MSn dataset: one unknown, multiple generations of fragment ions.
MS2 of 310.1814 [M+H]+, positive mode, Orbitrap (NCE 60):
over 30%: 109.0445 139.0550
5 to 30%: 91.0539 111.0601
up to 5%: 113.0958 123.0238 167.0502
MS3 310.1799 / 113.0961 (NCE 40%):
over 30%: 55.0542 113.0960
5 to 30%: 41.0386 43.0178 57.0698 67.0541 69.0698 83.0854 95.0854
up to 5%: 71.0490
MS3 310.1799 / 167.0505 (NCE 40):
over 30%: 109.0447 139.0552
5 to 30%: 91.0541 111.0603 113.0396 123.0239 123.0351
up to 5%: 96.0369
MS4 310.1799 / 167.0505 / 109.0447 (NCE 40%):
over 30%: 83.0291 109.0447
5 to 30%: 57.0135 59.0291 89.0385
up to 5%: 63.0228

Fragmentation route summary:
C17H25FNO3+, minus C10H12FNO2 gives C7H13O+
C17H25FNO3+, minus C8H17NO gives C9H8FO2+, minus C2H2O2 gives C7H6F+
Proposed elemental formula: C17H24FNO3
Give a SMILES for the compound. COC(=O)C(c1ccc(F)cc1)N(C)CCC1CCOCC1
